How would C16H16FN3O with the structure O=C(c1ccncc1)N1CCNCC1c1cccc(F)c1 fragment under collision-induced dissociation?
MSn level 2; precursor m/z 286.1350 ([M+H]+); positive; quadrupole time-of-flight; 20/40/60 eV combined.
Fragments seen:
Product m/z,I,Ion
286.136,1.000,C16H17FN3O+
80.050,0.226,
149.072,0.208,C8H9N2O+
179.098,0.097,C10H12FN2+
79.042,0.061,
106.029,0.057,C6H4NO+
269.109,0.052,C16H14FN2O+
78.035,0.040,
